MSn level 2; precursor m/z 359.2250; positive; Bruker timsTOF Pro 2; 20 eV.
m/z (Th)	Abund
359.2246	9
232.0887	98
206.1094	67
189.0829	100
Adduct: [M+H]+
Formula: C20H27FN4O
Smiles: Cn1ccnc1C(NC(=O)NC1CCCCCCC1)c1cccc(F)c1
